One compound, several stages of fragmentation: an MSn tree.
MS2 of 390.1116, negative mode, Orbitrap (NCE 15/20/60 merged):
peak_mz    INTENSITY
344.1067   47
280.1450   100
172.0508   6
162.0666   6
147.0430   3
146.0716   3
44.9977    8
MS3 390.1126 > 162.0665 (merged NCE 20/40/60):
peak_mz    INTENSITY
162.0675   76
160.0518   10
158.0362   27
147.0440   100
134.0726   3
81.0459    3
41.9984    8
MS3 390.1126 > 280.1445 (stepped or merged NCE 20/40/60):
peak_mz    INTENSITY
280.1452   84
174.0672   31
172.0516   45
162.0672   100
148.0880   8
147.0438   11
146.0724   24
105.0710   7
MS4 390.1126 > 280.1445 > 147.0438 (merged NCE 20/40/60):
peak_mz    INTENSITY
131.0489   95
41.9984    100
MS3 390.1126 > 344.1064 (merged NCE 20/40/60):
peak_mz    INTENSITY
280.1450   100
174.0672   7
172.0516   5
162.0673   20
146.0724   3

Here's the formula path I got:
C18H20N3O5S- -(CH2O4S)-> C17H18N3O-
C18H20N3O5S- -(CH2O2)-> C17H18N3O3S-
Adduct: [M+HCOO]-
Formula: C17H19N3O3S
Smiles: CC(C(=O)Nc1ccc2c(c1)N(C)S(=O)(=O)N2C)c1ccccc1
